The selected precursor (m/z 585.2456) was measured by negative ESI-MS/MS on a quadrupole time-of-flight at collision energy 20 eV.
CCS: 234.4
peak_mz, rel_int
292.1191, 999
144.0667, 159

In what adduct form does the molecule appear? [2M-H]-. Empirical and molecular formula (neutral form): C15H19NO5. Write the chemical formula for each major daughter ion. 292.1191 C15H18NO5-, 144.0667 C6H10NO3-. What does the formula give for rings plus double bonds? 7. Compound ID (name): 2-{4-[2-(2-methoxyphenyl)acetyl]morpholin-3-yl}acetic acid. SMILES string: COc1ccccc1CC(=O)N1CCOCC1CC(=O)O.
